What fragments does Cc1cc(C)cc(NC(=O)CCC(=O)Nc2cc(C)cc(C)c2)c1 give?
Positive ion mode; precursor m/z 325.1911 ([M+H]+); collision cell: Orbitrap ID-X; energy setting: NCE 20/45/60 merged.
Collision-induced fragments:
+++ (30-100%) | 204.1019 [C12H14NO2+]	325.1913 [C20H25N2O2+]
++ (5-30%) | 55.0178 [C3H3O+]	105.0697 [C8H9+]	120.0806 [C8H10N+]	122.0963 [C8H12N+]	148.0756 [C9H10NO+]	176.1070 [C11H14NO+]
